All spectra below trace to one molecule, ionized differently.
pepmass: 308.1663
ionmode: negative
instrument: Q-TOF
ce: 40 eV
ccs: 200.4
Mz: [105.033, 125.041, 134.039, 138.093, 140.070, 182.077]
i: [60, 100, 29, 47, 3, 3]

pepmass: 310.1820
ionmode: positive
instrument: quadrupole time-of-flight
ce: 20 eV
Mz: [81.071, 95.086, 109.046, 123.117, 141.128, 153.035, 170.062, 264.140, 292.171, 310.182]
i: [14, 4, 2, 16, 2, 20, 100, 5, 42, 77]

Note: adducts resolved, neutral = 309.1736 from 308.1663 as [M-H]-, 309.1747 from 310.1820 as [M+H]+.
Q: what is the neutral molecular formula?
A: C17H24FNO3
Q: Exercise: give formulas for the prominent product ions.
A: from the [M-H]- precursor, 138.093 C8H12NO-, 125.041 C7H6FO-, 105.033 C7H5O-
Q: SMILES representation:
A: O=C(NC(CCO)C1CCCCC1)c1ccc(CO)c(F)c1
